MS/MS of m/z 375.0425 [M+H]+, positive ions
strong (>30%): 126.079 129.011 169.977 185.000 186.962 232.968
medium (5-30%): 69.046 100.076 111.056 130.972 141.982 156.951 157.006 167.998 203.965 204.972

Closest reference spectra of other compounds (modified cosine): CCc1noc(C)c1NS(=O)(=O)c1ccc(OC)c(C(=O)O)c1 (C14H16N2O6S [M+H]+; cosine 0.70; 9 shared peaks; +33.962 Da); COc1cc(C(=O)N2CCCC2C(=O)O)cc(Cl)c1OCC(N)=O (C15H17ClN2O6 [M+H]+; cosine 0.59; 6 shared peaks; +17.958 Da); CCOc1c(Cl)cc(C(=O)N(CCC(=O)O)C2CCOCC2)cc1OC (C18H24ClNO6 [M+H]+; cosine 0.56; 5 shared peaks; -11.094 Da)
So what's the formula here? C14H15ClN2O6S
What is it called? 5-chloro-4-[(5-ethyl-3-methyl-1,2-oxazol-4-yl)sulfamoyl]-2-methoxybenzoic acid
Putative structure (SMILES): C(C)c1onc(C)c1NS(=O)(=O)c1cc(OC)c(C(=O)O)cc1Cl
Instrument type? Bruker timsTOF Pro 2
Collision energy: 40 eV
CCS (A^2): 183.7
